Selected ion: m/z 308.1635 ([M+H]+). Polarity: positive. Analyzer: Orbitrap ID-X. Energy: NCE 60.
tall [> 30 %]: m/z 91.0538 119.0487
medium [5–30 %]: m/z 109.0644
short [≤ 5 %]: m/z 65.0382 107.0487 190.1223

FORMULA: C20H21NO2
SMILES: CC1=CC(C)(C)Nc2ccc(OC(=O)c3cccc(C)c3)cc21
